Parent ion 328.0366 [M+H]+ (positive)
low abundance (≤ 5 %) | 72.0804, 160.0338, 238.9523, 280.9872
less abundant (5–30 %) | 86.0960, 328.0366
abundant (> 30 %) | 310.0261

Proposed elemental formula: C14H18BrNOS. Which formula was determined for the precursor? C14H19BrNOS+. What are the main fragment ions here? 310.0261 C14H17BrNS+, 238.9523 C10H8BrS+, 86.0960 C5H12N+. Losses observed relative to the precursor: H2O (water) to 310.0261. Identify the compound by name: 1-(5-bromo-1-benzothien-2-yl)-2-(diethylamino)ethanol. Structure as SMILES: CCN(CC)CC(O)c1cc2cc(Br)ccc2s1. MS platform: Orbitrap ID-X. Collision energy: NCE 20%.
